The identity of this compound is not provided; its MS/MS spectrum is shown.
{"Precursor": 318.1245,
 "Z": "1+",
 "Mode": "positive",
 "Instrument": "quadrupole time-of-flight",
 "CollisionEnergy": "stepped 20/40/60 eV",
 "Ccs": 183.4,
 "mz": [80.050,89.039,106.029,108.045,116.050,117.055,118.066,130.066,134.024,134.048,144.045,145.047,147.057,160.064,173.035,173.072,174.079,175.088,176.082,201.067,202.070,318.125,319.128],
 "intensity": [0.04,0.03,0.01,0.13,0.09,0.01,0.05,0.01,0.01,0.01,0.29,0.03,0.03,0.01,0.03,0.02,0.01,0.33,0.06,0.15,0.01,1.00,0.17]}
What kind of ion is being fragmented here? [M+H]+. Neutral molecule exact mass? 317.1164. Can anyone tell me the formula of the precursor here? C19H16N3O2+. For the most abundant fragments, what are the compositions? 201.067 C11H9N2O2+; 175.088 C10H11N2O+; 144.045 C9H6NO+; 118.066 C8H8N+; 116.050 C8H6N+. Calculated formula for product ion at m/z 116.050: C8H6N+. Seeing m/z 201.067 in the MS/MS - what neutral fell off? C8H7N. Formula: C19H15N3O2. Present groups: amide; benzene ring; indole. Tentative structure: O=C(Nc1ccc2oc(C3CC3)nc2c1)c1c[nH]c2ccccc12.
